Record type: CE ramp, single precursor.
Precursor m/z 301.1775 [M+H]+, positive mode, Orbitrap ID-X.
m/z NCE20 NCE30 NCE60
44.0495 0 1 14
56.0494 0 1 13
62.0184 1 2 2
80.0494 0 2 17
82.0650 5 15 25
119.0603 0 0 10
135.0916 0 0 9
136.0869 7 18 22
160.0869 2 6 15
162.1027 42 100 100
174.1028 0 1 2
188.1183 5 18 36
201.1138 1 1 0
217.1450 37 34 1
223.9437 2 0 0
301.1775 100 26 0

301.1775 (C15H21N6O+) rules the low-energy spectrum, and 162.1027 (C9H12N3+) rules the high-energy one.
{"fragments": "217.1450 C12H17N4+, 188.1183 C11H14N3+, 162.1027 C9H12N3+, 160.0869 C9H10N3+, 136.0869 C7H10N3+, 82.0650 C5H8N+, 80.0494 C5H6N+, 56.0494 C3H6N+", "formula": "C15H20N6O", "smiles": "Cc1nc(CN2CCN(c3ccc(C4CC4)nn3)CC2)no1"}
